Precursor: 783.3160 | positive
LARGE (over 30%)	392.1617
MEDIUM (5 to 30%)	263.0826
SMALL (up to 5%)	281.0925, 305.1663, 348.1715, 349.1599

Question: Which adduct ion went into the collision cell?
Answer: [2M+H]+
Question: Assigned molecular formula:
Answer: C22H21N3O4
Question: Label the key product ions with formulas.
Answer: 392.1617 C22H22N3O4+, 263.0826 C16H11N2O2+
Question: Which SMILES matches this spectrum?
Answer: Cc1ccc(-c2nnc(-c3ccc(C(=O)N4CCCCC4C(=O)O)cc3)o2)cc1
Question: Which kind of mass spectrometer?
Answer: Bruker timsTOF Pro 2
Question: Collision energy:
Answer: 20/40/60 eV combined
Question: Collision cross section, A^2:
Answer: 287.4
